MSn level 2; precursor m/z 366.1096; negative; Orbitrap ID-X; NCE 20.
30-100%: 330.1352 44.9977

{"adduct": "[M+HCOO]-", "formula": "C18H15N3O3", "smiles": "O=C(NCCn1cc(-c2ccco2)cn1)c1cc2ccccc2o1"}
